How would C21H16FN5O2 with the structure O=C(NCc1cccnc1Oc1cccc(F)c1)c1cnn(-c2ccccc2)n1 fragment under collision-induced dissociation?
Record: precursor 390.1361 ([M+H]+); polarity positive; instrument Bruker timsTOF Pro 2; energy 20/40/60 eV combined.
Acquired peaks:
127.055 6
147.061 14
154.065 12 C11H8N+
172.052 10
174.072 24 C11H9FN+
201.059 7
202.067 100 C12H9FNO+
390.137 43 C21H17FN5O2+
